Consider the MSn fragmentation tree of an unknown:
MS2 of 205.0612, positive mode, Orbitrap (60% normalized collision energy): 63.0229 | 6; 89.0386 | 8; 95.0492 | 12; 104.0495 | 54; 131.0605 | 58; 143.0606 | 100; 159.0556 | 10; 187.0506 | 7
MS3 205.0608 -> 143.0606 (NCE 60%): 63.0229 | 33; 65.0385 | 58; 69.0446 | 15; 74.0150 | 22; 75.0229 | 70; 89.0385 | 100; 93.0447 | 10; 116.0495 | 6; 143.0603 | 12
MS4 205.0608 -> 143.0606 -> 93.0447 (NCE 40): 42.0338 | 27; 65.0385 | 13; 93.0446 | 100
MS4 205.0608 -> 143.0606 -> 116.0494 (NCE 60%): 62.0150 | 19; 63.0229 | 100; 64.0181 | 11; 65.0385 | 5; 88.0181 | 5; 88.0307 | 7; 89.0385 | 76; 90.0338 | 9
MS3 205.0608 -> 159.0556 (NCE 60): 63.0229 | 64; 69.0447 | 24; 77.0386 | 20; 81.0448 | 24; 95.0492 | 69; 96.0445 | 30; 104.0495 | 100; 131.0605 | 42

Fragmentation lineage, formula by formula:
C10H9N2O3+ -(CH2O3)-> C9H7N2+ -(C4H2)-> C5H5N2+
C10H9N2O3+ -(CH2O3)-> C9H7N2+ -(CHN)-> C8H6N+
C10H9N2O3+ -(CH2O2)-> C9H7N2O+
Adduct: [M+H]+
Formula: C10H8N2O3
Smiles: O=C(O)c1cc(-n2ccnc2)ccc1O
